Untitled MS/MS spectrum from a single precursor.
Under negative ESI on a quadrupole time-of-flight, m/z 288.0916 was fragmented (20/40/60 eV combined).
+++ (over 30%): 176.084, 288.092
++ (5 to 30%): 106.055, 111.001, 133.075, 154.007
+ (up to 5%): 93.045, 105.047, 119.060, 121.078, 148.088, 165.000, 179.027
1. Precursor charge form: [M-H]-
2. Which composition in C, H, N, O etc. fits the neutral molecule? C15H16ClN3O
3. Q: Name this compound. 1-(4-chlorobenzoyl)-2-(1H-pyrazol-4-yl)piperidine
4. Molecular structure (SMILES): O=C(c1ccc(Cl)cc1)N1CCCCC1c1cn[nH]c1
